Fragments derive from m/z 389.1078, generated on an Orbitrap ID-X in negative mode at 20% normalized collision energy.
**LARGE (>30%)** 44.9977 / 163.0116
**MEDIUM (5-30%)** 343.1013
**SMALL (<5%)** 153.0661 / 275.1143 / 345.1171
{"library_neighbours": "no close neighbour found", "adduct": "[M+HCOO]-", "candidate_formulas": "C14H15F3N4O3 (-0.1 ppm), C13H26Cl2N2O2S (+1.1 ppm), C9H21FN6O3S2 (-1.3 ppm), C17H14F2N4O2 (+3.2 ppm), C10H17N8O4P (-4.2 ppm); 43 CHNOPSFCl formulas within 5 ppm", "formula": "C14H15F3N4O3", "fragments": "343.1013 C14H14F3N4O3-", "smiles": "Cc1noc(C)c1CC(=O)NCCn1nc(C(F)(F)F)ccc1=O"}
